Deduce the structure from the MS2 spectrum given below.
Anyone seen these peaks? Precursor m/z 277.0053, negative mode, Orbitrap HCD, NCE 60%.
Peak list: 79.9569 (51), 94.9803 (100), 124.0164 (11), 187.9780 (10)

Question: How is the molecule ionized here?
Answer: [M-H]-
Question: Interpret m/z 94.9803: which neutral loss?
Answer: C5H10O5S
Question: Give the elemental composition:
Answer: C6H14O8S2
Question: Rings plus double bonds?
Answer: 0
Question: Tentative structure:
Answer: CS(=O)(=O)OCC(O)C(O)COS(C)(=O)=O
Question: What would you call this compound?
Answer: Treosulfan
